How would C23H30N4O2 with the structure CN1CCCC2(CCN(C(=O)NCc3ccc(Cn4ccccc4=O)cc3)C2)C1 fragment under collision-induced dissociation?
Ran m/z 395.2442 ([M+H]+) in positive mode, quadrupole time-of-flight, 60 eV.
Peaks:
ABUNDANT, over 30%: [181.134]
LESS ABUNDANT, 5 to 30%: [93.070; 95.087; 104.061; 110.097; 122.097; 124.112; 126.128; 138.091; 138.128; 146.060; 155.155; 170.098; 198.095]
LOW ABUNDANCE, up to 5%: [98.096; 103.055; 108.080; 112.112; 169.091; 183.067]
CCS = 263.7
